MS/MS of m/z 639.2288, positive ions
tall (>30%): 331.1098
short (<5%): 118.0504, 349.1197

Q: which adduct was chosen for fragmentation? [2M+Na]+. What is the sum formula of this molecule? C15H20N2O3S. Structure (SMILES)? n1(S(=O)(=O)c2ccc(OCCC)c(C)c2)nc(C)cc1C. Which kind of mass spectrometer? Bruker timsTOF Pro 2. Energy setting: 60 eV. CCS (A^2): 258.0.
